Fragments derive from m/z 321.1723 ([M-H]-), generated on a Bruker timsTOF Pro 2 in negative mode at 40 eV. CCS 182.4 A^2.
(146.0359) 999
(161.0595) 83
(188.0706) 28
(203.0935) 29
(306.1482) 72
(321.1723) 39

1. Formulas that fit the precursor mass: C19H22N4O (+0.7 ppm), C16H31FOS2 (-1.4 ppm), C17H27N2O2P (-4.5 ppm), C13H24F2N4O3 (-6.4 ppm); 25 CHNOPSFCl formulas within 10 ppm
2. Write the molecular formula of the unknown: C19H22N4O
3. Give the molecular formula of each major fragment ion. 306.1482 C18H18N4O-, 161.0595 C8H7N3O-, 146.0359 C7H4N3O-
4. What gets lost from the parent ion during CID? CH3 (a methyl radical) to 306.1482
5. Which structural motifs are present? methoxy; tertiary amine; benzene ring; pyridine; pyrrolidine; imidazole
6. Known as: 1-({5-methoxy-3H-imidazo[4,5-b]pyridin-2-yl}methyl)-3-(3-methylphenyl)pyrrolidine
7. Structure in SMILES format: COc1ccc2nc(CN3CCC(c4cccc(C)c4)C3)[nH]c2n1
